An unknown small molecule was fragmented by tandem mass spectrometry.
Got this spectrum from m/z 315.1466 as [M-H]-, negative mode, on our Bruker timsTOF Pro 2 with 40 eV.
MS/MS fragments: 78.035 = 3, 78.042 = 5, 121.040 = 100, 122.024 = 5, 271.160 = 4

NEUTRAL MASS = 316.1535
FORMULA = C16H20N4O3
GROUPS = carboxylic acid; amide; pyridine; pyrazole
NAME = 2-{[1-(1,3,5-trimethyl-1H-pyrazol-4-yl)propyl]carbamoyl}pyridine-4-carboxylic acid
SMILES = CCC(NC(=O)c1cc(C(=O)O)ccn1)c1c(C)nn(C)c1C
